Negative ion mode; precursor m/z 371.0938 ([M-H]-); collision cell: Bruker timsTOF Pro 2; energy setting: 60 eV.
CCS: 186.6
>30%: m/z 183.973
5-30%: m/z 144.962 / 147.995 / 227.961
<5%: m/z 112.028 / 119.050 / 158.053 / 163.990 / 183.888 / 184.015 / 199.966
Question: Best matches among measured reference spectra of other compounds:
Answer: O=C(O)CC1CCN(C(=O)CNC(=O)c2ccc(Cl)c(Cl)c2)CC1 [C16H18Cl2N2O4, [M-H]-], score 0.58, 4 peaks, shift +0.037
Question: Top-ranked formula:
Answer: C17H22Cl2N2O3
Question: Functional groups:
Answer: amide; methoxy; benzene ring; aryl chloride
Question: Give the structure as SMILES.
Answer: O=C(NCC(=O)N(C)C1CCC(OC)CC1)c1ccc(Cl)c(Cl)c1
